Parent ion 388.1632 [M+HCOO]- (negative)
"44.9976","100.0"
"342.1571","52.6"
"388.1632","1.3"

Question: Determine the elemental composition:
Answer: C17H21N5O3
Question: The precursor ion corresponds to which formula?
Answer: C18H22N5O5-
Question: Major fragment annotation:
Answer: 342.1571 C17H20N5O3-, 44.9976 CHO2-
Question: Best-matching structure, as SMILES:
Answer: CCNc1cc(NCCNC(=O)c2ccc3c(c2)OCO3)nc(C)n1
Question: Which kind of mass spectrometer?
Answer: Orbitrap ID-X
Question: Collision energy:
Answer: NCE 15
